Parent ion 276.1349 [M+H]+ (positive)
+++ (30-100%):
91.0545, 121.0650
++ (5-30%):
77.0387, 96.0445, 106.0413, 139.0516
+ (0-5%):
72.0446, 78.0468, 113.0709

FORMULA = C14H17N3O3
PRECURSOR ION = C14H18N3O3+
SMILES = COc1cccc(CNC(=O)NCc2cc(C)no2)c1
NAME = 1-[(3-methoxyphenyl)methyl]-3-[(3-methyl-1,2-oxazol-5-yl)methyl]urea
INSTRUMENT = Bruker timsTOF Pro 2
COLLISION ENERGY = 40 eV
CCS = 163.8
